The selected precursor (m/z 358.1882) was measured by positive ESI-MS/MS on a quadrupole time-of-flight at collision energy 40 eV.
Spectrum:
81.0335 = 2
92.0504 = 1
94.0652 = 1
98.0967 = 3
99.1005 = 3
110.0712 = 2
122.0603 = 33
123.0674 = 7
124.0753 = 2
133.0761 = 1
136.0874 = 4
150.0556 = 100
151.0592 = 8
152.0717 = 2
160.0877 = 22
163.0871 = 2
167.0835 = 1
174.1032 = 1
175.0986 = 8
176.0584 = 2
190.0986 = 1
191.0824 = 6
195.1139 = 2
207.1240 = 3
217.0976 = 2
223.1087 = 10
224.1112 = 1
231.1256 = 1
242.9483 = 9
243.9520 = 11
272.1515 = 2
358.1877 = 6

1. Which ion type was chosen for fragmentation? [M+H]+
2. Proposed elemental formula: C18H23N5O3
3. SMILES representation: COc1cc(C(=O)N2CC(OC)CC2c2nc(C3CC3)n[nH]2)cc(C)n1
